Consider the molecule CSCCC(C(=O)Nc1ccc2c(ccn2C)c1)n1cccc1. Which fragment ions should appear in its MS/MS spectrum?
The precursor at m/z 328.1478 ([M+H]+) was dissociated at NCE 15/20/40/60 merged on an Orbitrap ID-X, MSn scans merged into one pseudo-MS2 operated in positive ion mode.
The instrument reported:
53.0385 180; 61.0105 496 = C2H5S+; 79.0540 122 = C6H7+; 80.0493 217 = C5H6N+; 95.0490 71; 96.0442 80; 106.0649 960 = C7H8N+; 154.0683 1000 = C8H12NS+; 185.0708 419 = C11H9N2O+; 213.1022 186 = C13H13N2O+; 280.1446 466 = C17H18N3O+; 328.1475 119 = C18H22N3OS+
